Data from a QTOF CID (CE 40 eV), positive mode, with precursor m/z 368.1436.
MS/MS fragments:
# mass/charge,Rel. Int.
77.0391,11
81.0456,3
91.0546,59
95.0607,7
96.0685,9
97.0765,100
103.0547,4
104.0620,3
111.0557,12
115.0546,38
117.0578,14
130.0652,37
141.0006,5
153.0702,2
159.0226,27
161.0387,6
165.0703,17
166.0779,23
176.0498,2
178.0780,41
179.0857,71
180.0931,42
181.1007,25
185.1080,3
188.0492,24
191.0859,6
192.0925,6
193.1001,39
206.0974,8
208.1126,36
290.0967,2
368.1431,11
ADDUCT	[M+H]+
FORMULA	C20H21N3O2S
SMILES	Cc1cnn(C)c1S(=O)(=O)N1Cc2ccccc2C(c2ccccc2)C1
